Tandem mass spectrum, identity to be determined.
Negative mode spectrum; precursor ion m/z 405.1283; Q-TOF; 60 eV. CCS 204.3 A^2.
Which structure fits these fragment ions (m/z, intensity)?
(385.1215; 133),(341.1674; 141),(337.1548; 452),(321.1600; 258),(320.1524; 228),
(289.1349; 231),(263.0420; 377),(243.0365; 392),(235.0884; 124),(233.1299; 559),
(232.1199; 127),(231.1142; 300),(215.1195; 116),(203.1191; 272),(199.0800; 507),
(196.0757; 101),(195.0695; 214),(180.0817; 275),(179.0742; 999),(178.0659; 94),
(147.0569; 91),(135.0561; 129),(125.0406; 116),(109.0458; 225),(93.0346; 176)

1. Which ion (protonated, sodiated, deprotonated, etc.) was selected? [M-H]-
2. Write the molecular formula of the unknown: C20H23FN2O4S
3. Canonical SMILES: C1CC(CO)CCN1C(=O)c1ccc(NS(=O)(=O)c2ccc(C)cc2F)cc1
4. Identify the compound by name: 2-fluoro-N-{4-[4-(hydroxymethyl)piperidine-1-carbonyl]phenyl}-4-methylbenzene-1-sulfonamide
